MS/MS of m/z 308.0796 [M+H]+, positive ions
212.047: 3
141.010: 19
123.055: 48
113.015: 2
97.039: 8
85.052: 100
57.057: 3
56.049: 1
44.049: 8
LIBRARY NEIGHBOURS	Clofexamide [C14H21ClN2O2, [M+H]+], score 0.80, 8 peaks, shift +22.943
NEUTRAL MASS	307.0724
CANDIDATE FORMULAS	C14H14ClN3O3 (-0.1 ppm), C10H15F2N5S2 (-4.5 ppm), C8H14F4N3O3P (+4.7 ppm); 27 CHNOPSFCl formulas within 5 ppm
FORMULA	C14H14ClN3O3
SMILES	O=C(COc1ccc(Cl)cc1)NCCn1ncccc1=O
INSTRUMENT	Orbitrap ID-X
COLLISION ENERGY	NCE 60%
